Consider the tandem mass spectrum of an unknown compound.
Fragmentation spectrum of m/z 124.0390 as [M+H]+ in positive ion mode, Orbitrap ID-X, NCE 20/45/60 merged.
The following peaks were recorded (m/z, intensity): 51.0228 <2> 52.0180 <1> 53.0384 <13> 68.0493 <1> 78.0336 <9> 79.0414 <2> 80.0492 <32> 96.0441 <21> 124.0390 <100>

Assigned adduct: [M+H]+. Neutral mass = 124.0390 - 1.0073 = 123.0317 Da.
C6H5NO2 (-2.5 ppm, RDBE 5) is the single formula within the 5 ppm limit.
So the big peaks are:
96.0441 C5H6NO+, loss of carbon monoxide (CO)
80.0492 C5H6N+, loss of carbon dioxide (CO2)
78.0336 C5H4N+, loss of formic acid (or H2O + CO) (CH2O2)
Substructures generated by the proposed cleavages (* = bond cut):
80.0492 *c1cccnc1
78.0336 *c1cccnc1
The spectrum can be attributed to nicotinic acid, C6H5NO2, O=C(O)c1cccnc1.
From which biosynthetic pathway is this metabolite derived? Alkaloids / Nicotinic acid alkaloids / Pyridine alkaloids
What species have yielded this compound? Homo sapiens, Angelica sinensis, Pisum sativum, Euphorbia lancifolia and others
